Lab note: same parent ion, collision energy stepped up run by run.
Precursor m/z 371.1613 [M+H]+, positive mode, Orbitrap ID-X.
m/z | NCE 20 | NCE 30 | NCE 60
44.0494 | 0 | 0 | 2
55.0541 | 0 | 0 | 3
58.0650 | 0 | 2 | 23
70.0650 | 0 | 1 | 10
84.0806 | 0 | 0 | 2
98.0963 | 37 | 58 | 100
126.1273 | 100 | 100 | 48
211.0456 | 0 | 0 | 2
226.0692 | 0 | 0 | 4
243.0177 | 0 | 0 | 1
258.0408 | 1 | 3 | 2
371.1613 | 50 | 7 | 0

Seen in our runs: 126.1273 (C8H16N+) tops the low-energy scan, 98.0963 (C6H12N+) tops the high-energy scan.
- Annotate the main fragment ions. 126.1273 C8H16N+, 98.0963 C6H12N+, 70.0650 C4H8N+, 58.0650 C3H8N+
- Formula: C21H26N2S2
- Which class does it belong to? Phenothiazines
- Please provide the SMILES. CSc1ccc2c(c1)N(CCC1CCCCN1C)c1ccccc1S2
- Name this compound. thioridazine
